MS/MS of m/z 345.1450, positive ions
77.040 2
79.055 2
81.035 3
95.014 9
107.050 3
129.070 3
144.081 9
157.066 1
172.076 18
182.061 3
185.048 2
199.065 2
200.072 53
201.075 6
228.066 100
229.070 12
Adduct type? [M+H]+
Deduce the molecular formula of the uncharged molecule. C18H20N2O5
Assign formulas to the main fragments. 228.066 C13H10NO3+; 200.072 C12H10NO2+; 172.076 C11H10NO+; 144.081 C10H10N+; 95.014 C5H3O2+; 81.035 C5H5O+
Top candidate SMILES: Cc1ccc(C(=O)NCC(=O)OC(C)C)cc1NC(=O)c1ccco1
Instrument: Bruker timsTOF Pro 2
Which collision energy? 40 eV
CCS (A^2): 189.6
